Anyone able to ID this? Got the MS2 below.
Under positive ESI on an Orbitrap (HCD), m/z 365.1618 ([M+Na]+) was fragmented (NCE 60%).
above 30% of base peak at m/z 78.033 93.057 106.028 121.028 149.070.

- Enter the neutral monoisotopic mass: 342.1726
- Formula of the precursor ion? C15H26N4NaO3S+
- Annotate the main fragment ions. 106.028 C6H4NO+; 93.057 C6H7N+; 78.033 C5H4N+
- m/z 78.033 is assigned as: C5H4N+
- Which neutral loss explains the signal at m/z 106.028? C9H22N3NaO2S
- Molecular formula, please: C15H26N4O3S
- Ring/double-bond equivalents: 5
- Detected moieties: amide; sulfonamide; imidazole
- Proposed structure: CCn1cc(S(=O)(=O)N2CCCN(C(=O)C(C)C)CC2)nc1C
- Best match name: 1-{4-[(1-ethyl-2-methyl-1H-imidazol-4-yl)sulfonyl]-1,4-diazepan-1-yl}-2-methylpropan-1-one
